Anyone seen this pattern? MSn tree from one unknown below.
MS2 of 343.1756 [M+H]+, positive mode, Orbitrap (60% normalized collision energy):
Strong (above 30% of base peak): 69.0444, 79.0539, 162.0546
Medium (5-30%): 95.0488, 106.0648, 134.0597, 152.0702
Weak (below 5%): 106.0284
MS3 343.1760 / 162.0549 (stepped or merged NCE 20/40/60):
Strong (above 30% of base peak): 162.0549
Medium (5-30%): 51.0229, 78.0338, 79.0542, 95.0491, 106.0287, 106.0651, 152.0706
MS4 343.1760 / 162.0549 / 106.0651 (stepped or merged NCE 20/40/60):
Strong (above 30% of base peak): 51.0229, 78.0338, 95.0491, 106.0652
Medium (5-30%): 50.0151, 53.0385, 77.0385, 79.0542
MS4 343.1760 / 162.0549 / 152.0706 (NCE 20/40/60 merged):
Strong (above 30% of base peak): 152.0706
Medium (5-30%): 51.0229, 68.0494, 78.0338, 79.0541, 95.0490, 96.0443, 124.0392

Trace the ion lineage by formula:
C18H23N4O3+, minus C9H15N3O gives C9H8NO2+, minus C2O2 gives C7H8N+
Elemental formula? C18H22N4O3. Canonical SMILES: O=C(NC1CC(Cn2cccn2)CC1O)c1cnc2c(c1)CCCO2.
